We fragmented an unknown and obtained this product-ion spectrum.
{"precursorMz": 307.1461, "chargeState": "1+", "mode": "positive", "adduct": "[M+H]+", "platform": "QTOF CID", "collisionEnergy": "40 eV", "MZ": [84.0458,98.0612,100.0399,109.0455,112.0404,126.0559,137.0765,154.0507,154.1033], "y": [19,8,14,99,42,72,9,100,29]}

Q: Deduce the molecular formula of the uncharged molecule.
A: C16H19FN2O3
Q: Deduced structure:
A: O=C(CCN1C(=O)CCC1=O)NCCCc1cccc(F)c1
